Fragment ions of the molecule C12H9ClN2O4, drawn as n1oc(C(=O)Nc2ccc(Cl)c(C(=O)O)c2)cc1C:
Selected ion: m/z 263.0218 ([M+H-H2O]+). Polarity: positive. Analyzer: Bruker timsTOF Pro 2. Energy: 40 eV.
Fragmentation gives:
mass = [123.995, 82.029, 179.986, 110.024, 138.011, 102.034, 151.990, 123.001, 99.001, 166.006, 135.996, 111.000, 144.067, 103.042, 143.061]
RelativeIntensity = [100, 95, 41, 25, 25, 15, 15, 6, 5, 5, 4, 4, 4, 3, 3]
ann = ["C6H3ClN+", "C4H4NO+", "C8H3ClNO2+", "C5H4NO2+", "C7H5ClN+", "", "C7H3ClNO+", "C7H4Cl+", "", "C8H5ClNO+", "C7H3ClN+", "C6H4Cl+", "", "", ""]
